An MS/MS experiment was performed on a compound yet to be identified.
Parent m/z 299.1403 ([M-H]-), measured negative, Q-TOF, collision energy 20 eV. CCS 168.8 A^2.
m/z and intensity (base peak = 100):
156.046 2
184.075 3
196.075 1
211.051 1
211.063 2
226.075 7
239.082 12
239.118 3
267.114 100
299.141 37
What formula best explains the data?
C17H20N2O3
Deduced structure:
COC(=O)C(C)N(C(=O)Cc1c[nH]c2ccccc12)C1CC1
